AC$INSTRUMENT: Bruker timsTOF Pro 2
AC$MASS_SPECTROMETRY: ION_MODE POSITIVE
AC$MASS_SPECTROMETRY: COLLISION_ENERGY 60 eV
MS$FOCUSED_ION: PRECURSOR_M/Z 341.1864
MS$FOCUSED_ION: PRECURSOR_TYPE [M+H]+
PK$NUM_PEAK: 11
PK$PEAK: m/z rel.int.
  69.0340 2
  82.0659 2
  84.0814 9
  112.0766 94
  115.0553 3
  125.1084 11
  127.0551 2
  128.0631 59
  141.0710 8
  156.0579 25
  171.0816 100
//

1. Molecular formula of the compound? C20H24N2O3
2. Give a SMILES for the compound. C1(=O)CCCN1CCN(C)C(=O)Cc1cccc2ccc(OC)cc12
